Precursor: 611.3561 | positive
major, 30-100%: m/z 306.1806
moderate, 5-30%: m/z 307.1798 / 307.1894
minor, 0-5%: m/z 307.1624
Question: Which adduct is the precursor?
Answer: [2M+H]+
Question: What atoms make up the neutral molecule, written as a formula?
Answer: C16H23N3O3
Question: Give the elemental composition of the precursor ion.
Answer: C32H47N6O6+
Question: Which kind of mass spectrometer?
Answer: Bruker timsTOF Pro 2
Question: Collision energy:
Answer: 20 eV
Question: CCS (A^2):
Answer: 246.7
